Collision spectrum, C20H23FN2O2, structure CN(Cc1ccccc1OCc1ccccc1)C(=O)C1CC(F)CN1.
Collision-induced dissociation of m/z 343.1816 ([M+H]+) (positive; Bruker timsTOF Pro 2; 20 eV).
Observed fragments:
n | peak_mz | rel. int.
1 | 197.096 | 100
2 | 147.093 | 29
3 | 343.182 | 27
4 | 91.055 | 19
5 | 178.103 | 12
6 | 228.139 | 6
7 | 88.056 | 3
8 | 119.050 | 3
